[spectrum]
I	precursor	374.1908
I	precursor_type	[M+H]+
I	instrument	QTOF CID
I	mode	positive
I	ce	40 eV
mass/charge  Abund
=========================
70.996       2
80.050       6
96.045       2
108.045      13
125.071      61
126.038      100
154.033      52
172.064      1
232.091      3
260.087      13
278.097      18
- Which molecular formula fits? C20H27N3O2S
- Resolved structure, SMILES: CCc1nc(CC(=O)NCc2ccnc(OC3CCC(C)CC3)c2)cs1
